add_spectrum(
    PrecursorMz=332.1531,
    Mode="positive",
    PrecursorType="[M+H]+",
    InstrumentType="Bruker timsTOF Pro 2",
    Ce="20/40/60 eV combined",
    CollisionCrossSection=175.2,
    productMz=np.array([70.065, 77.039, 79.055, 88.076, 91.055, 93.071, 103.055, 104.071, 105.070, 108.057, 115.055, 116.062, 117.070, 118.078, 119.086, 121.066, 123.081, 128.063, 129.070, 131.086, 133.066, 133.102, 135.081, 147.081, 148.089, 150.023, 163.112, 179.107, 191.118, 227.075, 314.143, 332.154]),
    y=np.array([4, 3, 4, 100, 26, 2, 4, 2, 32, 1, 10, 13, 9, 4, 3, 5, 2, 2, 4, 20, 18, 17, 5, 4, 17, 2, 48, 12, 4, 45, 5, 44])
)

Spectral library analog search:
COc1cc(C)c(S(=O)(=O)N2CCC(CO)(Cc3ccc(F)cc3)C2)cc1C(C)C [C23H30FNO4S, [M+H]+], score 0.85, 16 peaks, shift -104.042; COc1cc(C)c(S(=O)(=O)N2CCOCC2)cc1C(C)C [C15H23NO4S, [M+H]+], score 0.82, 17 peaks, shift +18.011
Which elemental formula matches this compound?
C15H25NO5S
Precursor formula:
C15H26NO5S+
Detected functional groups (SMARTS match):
alcohol; methoxy; sulfonamide; benzene ring
Propose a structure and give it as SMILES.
COc1cc(C)c(S(=O)(=O)N(CCO)CCO)cc1C(C)C
